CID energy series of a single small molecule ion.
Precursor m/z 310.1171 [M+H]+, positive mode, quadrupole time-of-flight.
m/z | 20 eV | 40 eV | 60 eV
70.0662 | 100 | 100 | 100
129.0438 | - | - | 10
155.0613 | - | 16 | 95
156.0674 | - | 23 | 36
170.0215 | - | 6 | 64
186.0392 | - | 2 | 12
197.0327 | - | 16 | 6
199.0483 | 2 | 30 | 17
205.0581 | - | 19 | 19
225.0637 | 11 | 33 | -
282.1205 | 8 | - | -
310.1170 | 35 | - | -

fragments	225.0637 C11H8F3N2+; 199.0483 C9H6F3N2+; 197.0327 C9H4F3N2+; 186.0392 C8H5F3N2+; 170.0215 C8H3F3N+; 70.0662 C4H8N+
formula	C15H14F3N3O
smiles	N#Cc1ccc(NC2CCN(C3CC3)C2=O)cc1C(F)(F)F
name	4-[(1-cyclopropyl-2-oxopyrrolidin-3-yl)amino]-2-(trifluoromethyl)benzonitrile
